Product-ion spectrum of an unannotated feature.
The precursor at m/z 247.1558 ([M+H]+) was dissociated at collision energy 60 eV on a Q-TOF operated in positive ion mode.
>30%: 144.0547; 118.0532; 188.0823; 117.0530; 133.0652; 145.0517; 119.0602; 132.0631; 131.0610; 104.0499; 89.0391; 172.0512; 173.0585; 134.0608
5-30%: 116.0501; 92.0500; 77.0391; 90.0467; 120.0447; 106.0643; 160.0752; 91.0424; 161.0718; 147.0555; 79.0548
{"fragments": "188.0823 C10H10N3O+; 144.0547 C8H6N3+; 104.0499 C7H6N+", "formula": "C13H18N4O", "smiles": "CC(C)Oc1cncc(-c2cnn(C)c2CN)c1", "name": "1-{1-methyl-4-[5-(propan-2-yloxy)pyridin-3-yl]-1H-pyrazol-5-yl}methanamine"}
